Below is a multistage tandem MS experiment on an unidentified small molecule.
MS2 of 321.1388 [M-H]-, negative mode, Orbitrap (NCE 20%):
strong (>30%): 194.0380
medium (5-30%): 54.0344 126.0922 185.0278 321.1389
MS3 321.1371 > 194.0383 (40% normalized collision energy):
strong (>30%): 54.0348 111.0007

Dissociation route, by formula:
C17H22ClN2O2- -(C7H13NO)-> C10H9ClNO-
Formula	C17H23ClN2O2
Smiles	CCC(NC(=O)N1C2CCC1C(CO)C2)c1ccc(Cl)cc1
Name	N-[1-(4-chlorophenyl)propyl]-2-(hydroxymethyl)-7-azabicyclo[2.2.1]heptane-7-carboxamide
